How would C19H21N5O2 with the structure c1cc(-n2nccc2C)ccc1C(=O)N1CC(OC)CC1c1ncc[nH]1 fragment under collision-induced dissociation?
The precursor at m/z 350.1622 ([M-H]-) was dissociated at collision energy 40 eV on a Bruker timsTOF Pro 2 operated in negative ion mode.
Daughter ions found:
93.047 5 C5H5N2-
105.046 100 C6H5N2-
117.046 43 C7H5N2-
132.057 7 C7H6N3-
141.046 42 C9H5N2-
157.078 21 C10H9N2-
160.050 5
182.072 40 C11H8N3-
200.083 19 C11H10N3O-
